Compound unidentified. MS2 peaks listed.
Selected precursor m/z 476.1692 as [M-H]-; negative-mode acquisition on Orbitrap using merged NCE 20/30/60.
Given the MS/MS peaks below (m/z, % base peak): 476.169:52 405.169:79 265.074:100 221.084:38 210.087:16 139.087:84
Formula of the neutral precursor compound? C22H28ClN5O5. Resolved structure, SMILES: CC(C)(C)C(NC(=O)c1ccc(N)c(Cl)c1)C(=O)N1CCCC1C(=O)NC(C#N)CC(=O)O.
